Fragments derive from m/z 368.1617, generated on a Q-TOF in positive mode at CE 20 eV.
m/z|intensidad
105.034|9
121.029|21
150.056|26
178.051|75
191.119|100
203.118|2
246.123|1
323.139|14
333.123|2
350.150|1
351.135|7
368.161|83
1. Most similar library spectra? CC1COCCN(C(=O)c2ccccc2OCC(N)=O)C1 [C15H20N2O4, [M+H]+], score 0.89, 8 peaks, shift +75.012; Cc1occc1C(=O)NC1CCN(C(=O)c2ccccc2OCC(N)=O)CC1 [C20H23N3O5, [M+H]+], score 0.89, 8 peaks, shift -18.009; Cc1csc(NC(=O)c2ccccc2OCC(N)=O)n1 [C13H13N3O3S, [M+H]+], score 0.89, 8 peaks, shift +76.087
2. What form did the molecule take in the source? [M+H]+
3. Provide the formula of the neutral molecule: C20H21N3O4
4. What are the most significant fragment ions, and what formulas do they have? 191.119 C11H15N2O+; 178.051 C9H8NO3+; 150.056 C8H8NO2+
5. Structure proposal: NC(=O)COc1ccccc1C(=O)N1CCN(C(=O)c2ccccc2)CC1
6. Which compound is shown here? 2-[2-(4-benzoylpiperazine-1-carbonyl)phenoxy]acetamide
